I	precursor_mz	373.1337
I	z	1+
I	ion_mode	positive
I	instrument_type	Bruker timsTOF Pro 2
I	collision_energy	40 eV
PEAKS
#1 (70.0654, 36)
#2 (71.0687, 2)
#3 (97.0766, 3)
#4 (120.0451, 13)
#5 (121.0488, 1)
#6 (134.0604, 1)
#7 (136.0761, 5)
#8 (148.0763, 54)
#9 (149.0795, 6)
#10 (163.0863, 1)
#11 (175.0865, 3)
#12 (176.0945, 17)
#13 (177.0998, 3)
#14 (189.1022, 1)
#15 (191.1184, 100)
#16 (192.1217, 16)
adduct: [M+H]+
precursor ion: C18H21N4O3S+
formula: C18H20N4O3S
groups: phenol, tertiary amine, aniline nitrogen, sulfonamide, benzene ring, piperazine
name: 3-{[4-(4-hydroxyphenyl)piperazin-1-yl]methyl}-2H-1lambda6,2,4-benzothiadiazine-1,1-dione
smiles: O=S1(=O)NC(CN2CCN(c3ccc(O)cc3)CC2)=Nc2ccccc21
